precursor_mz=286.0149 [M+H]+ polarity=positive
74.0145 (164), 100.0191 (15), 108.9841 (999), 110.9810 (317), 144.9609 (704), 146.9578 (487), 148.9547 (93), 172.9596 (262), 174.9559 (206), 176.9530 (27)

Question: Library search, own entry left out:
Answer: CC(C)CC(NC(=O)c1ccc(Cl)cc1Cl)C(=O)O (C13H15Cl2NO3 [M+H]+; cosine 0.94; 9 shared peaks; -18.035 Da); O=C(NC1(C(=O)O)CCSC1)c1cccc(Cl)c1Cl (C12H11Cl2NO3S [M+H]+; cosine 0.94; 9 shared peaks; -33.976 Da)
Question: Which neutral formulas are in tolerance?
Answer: C11H9Cl2N3O2 (+1.5 ppm), C15H8FNS2 (-2.1 ppm), C8H10Cl2FN3O3 (-2.5 ppm), C7H9FNO8P (+9.3 ppm); 42 CHNOPSFCl formulas within 10 ppm
Question: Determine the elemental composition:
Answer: C11H9Cl2N3O2
Question: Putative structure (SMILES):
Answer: CC(NC(=O)c1c(Cl)cccc1Cl)c1ncon1
Question: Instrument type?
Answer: Bruker timsTOF Pro 2
Question: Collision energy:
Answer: 60 eV
Question: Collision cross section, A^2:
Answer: 153.7
